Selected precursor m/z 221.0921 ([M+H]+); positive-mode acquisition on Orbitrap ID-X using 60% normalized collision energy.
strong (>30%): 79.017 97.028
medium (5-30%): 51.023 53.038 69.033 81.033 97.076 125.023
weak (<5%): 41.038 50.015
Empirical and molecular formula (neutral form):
C11H12N2O3
Structure, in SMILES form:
Cc1cc(C)n(Cc2ccc(C(=O)O)o2)n1
